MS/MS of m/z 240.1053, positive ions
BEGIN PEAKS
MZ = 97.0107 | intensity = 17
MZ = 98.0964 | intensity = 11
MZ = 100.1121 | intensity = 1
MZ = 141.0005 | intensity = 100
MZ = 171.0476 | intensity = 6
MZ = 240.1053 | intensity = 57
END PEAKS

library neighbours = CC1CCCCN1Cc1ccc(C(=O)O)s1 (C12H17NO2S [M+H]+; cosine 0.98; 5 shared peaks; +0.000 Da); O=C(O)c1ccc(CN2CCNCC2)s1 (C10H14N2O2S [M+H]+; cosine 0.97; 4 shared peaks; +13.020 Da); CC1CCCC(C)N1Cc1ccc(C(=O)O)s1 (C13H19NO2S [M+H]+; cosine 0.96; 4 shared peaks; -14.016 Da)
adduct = [M+H]+
formula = C12H17NO2S
fragments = 141.0005 C6H5O2S+, 98.0964 C6H12N+, 97.0107 C5H5S+
smiles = OC(=O)c1ccc(CN2CCCC(C)C2)s1
instrument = Orbitrap ID-X
collision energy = NCE 20
